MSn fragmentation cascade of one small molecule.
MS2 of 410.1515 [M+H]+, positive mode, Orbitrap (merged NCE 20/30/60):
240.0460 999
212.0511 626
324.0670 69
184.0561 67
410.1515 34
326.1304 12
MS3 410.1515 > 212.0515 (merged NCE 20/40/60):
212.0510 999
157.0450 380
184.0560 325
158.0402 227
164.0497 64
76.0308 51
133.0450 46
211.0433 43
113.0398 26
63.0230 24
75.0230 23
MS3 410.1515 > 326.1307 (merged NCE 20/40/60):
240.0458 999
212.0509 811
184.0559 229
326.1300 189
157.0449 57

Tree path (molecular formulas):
C22H21FN3O4+ -(C9H14N2O3)-> C13H7FNO+
C22H21FN3O4+ -(C4H4O2)-> C18H17FN3O2+
Formula	C22H20FN3O4
Smiles	C(=O)(c1ccc(-c2nc3ccc(F)cc3o2)cc1)N1CCN(C(=O)C2(O)CC2)CC1
